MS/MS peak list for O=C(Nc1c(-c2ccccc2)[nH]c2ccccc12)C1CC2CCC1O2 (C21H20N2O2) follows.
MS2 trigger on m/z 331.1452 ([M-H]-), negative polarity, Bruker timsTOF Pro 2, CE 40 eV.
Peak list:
mz = 192.082 | h = 12 | label = C14H10N-
mz = 205.076 | h = 7 | label = C14H9N2-
mz = 206.085 | h = 100 | label = C14H10N2-
mz = 207.092 | h = 60 | label = C14H11N2-
mz = 233.072 | h = 8 | label = C15H9N2O-
mz = 313.132 | h = 2 | label = C21H17N2O-
mz = 331.147 | h = 85 | label = C21H19N2O2-
